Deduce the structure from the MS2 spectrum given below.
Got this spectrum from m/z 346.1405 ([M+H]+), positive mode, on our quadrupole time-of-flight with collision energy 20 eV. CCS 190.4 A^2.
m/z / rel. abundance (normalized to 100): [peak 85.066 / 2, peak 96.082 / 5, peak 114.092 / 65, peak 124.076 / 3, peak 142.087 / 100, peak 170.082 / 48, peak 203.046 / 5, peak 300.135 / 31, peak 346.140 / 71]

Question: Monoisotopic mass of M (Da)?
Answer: 345.1325
Question: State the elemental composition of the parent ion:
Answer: C17H20N3O5+
Question: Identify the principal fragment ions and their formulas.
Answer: 300.135 C16H18N3O3+, 203.046 C10H7N2O3+, 142.087 C7H12NO2+, 114.092 C6H12NO+, 96.082 C6H10N+
Question: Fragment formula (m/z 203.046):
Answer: C10H7N2O3+
Question: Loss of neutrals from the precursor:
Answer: CH2O2 (formic acid (or H2O + CO)) to 300.135
Question: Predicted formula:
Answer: C17H19N3O5
Question: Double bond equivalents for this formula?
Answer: 10
Question: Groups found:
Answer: ester; lactam; alcohol; methoxy; benzene ring
Question: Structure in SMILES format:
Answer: COC(=O)c1ccc(-c2noc(CN3CCCCC(O)C3=O)n2)cc1
